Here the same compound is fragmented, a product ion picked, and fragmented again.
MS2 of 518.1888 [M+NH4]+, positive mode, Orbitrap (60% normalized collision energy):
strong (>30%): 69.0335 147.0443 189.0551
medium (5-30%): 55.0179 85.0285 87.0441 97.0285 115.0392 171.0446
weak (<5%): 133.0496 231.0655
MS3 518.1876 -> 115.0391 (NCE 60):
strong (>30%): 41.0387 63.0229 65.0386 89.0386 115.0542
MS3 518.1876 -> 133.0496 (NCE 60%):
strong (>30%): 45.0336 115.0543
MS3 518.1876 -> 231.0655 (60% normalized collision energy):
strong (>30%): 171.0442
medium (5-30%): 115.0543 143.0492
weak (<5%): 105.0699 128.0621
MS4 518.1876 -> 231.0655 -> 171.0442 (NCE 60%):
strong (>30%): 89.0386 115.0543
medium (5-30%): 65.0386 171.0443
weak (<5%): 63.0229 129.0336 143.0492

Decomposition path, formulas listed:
C22H32NO13+ -(C17H25NO10)-> C5H7O3+
C22H32NO13+ -(C17H23NO9)-> C5H9O4+
C22H32NO13+ -(C9H21NO9)-> C13H11O4+ -(C2H4O2)-> C11H7O2+
1. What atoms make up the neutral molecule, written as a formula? C22H28O13
2. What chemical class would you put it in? Organic oxygen compounds > Organooxygen compounds > Carbohydrates and carbohydrate conjugates
3. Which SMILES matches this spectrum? O=C(O)CCc1cc2ccoc2cc1OC1OC(COC2OCC(O)(CO)C2O)C(O)C(O)C1O
